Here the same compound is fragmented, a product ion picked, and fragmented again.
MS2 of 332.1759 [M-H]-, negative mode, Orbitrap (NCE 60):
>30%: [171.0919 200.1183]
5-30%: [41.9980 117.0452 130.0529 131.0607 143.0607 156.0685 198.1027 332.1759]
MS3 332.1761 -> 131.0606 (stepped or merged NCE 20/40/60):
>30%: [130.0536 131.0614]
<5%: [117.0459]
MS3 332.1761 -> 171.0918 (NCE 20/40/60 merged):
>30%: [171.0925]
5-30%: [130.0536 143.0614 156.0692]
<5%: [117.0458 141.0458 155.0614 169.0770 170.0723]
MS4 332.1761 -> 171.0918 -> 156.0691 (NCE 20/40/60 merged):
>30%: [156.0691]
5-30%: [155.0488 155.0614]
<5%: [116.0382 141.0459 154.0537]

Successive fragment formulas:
C21H22N3O- -(C13H15NO)-> C8H7N2-
C21H22N3O- -(C10H11NO)-> C11H11N2- -(CH3)-> C10H8N2-
{"formula": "C21H23N3O", "smiles": "Cc1ccc(C(=O)N2CCCC(c3nc4ccccc4[nH]3)C2)cc1C", "name": "2-[1-(3,4-dimethylbenzoyl)piperidin-3-yl]-1H-1,3-benzodiazole"}
